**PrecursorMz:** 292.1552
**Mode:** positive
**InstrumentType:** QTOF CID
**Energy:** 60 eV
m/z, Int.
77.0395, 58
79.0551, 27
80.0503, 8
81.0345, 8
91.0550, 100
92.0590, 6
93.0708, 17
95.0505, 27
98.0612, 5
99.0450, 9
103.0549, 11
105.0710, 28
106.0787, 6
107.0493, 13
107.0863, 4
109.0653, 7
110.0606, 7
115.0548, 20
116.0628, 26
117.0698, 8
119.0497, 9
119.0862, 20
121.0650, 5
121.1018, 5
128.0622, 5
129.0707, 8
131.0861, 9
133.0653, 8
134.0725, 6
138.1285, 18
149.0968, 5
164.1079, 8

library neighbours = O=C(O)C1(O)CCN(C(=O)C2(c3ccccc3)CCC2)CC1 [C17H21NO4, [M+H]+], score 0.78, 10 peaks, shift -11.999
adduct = [M+H]+
formula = C16H21NO4
fragments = 105.0710 C8H9+, 95.0505 C6H7O+, 91.0550 C7H7+, 79.0551 C6H7+, 77.0395 C6H5+
smiles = C(=O)(O)C1CC(C(=O)N2Cc3ccoc3CC(C)(C)C2)C1
